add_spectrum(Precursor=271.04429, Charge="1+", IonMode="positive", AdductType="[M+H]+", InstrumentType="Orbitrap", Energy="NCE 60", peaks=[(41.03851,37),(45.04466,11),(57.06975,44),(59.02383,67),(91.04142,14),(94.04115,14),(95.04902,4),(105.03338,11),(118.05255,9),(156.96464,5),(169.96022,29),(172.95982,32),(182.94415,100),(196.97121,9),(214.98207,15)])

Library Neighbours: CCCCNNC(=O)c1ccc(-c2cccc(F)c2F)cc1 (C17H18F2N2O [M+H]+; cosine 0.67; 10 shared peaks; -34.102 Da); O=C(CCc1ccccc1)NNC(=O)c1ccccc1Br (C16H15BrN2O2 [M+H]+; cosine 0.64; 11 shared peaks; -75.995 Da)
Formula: C11H15BrN2O
Fragments: 182.94415 C7H4BrO+, 169.96022 C6H5BrN+, 59.02383 CH3N2O+, 57.06975 C4H9+, 41.03851 C3H5+
Diagnostic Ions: 105.03338 = benzoyl, 57.06975 = butyl cation
Rdbe: 5
Smiles: CCCCNNC(=O)c1ccc(Br)cc1
